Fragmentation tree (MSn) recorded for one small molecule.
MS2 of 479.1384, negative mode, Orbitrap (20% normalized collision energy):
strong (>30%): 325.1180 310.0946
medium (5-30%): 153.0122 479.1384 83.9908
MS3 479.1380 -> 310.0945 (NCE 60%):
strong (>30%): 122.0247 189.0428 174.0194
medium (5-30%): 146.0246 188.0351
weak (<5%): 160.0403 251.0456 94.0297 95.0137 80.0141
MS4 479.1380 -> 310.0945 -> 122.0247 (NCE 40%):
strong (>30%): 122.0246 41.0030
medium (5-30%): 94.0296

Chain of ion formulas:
C24H23N4O5S- -(C7H9N2OS)-> C17H14N2O4-
Q: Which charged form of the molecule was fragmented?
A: [M-H]-
Q: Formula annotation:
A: C24H24N4O5S
Q: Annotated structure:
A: COc1cc(Oc2ccnc3cc(OC)c(OC)cc23)ccc1NC(=O)NC(C)c1nccs1
